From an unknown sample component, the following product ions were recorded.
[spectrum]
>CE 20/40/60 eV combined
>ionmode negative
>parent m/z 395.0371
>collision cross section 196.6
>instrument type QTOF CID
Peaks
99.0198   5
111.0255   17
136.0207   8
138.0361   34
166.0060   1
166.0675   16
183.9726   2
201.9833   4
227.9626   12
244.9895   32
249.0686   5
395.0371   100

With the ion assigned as [M-H]-, the free molecule has mass 395.0371 + 1.0073 = 396.0444.
Note: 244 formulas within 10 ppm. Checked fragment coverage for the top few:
C18H15Cl2FN2O3 0.0 ppm, 100%
C18H13N4O3PS -0.6 ppm, 100%
C15H12N2O11 +0.7 ppm, 100%
C16H16N2O6S2 -1.5 ppm, 100%
Explained-intensity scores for C18H15Cl2FN2O3 and C15H12N2O11 are indistinguishable; the molecular formula is C18H15Cl2FN2O3 (0.0 ppm, RDBE 11).
Candidate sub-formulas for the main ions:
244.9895 C9H7Cl2N2O2-, loss of C9H7FO
227.9626 C9H4Cl2NO2-, loss of C9H10FNO
201.9833 C8H6Cl2NO-, loss of C10H8FNO2
166.0675 C9H9FNO-, loss of C9H5Cl2NO2
138.0361 C7H5FNO-, loss of C11H9Cl2NO2
136.0207 C7H3FNO-, loss of C11H11Cl2NO2
111.0255 C6H4FO-, loss of C12H10Cl2N2O2
99.0198 C3H3N2O2-, loss of C15H11Cl2FO
Hence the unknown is C1COc2c(F)cccc2C1NC(=O)CNC(=O)c1ccc(Cl)c(Cl)c1, corresponding to C18H15Cl2FN2O3.
